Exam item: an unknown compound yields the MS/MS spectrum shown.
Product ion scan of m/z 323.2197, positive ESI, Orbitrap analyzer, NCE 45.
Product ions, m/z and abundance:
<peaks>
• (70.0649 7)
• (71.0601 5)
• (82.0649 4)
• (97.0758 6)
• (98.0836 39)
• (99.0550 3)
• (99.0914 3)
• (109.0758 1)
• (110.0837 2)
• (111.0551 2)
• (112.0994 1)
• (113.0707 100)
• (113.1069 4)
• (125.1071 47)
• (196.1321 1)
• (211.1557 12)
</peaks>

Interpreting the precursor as [M+H]+ gives M = 323.2197 - 1.0073, i.e. 322.2124 Da.
Q: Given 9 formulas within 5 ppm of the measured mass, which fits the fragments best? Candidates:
C12H27FN6O3 -1.4 ppm, 93%
C15H26N6O2 +2.2 ppm, 100%
C13H31N4O3P -3.0 ppm, 93%
C14H31ClN4O2 -3.5 ppm, 25%
C10H27ClN10 +4.8 ppm, 50%
Most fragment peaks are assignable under C15H26N6O2, so it is kept (+2.2 ppm, RDBE 6).
How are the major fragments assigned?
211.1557 C10H19N4O+, loss of C5H8N2O
125.1071 C7H13N2+, loss of C8H14N4O2
113.1069 C6H13N2+, loss of C9H14N4O2
113.0707 C5H9N2O+, loss of C10H18N4O
98.0836 C5H10N2+, loss of C10H17N4O2
97.0758 C5H9N2+, loss of C10H18N4O2
82.0649 C5H8N+, loss of C10H19N5O2
71.0601 C3H7N2+, loss of C12H20N4O2
70.0649 C4H8N+, loss of C11H19N5O2
Observed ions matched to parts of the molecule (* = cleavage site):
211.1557 *CN1CCN(CCN2CCNC2=O)CC1
125.1071 *CCN1CCN(C*)CC1
113.0707 *CCN1CCNC1=O
Result: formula C15H26N6O2, SMILES CC(C)c1nc(CN2CCN(CCN3CCNC3=O)CC2)no1
